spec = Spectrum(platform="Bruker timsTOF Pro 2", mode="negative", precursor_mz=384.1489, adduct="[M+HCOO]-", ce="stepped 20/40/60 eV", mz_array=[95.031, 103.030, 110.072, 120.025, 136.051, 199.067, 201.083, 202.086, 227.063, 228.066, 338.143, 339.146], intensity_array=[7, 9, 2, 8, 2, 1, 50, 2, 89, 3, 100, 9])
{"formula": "C18H18FN5O", "groups": "urea, benzene ring, pyridine, pyrazole, aryl fluoride", "name": "3-(1,3-dimethyl-1H-pyrazol-4-yl)-1-[(3-fluorophenyl)(pyridin-2-yl)methyl]urea", "smiles": "N(C(=O)Nc1cn(C)nc1C)C(c1cccc(F)c1)c1ccccn1"}
